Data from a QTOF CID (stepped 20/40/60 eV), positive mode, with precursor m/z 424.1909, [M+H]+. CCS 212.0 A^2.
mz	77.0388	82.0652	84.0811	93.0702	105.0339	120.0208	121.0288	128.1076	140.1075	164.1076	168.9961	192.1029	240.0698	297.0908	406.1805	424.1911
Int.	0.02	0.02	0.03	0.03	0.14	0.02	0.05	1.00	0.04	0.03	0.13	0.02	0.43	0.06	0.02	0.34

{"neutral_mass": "423.1828", "fragments": "240.0698 C11H14NO3S+, 128.1076 C7H14NO+, 105.0339 C7H5O+", "formula": "C20H29N3O5S", "smiles": "CCN(CC)S(=O)(=O)c1cccc(C(=O)NCC(=O)N2C3CCC2CC(O)C3)c1"}
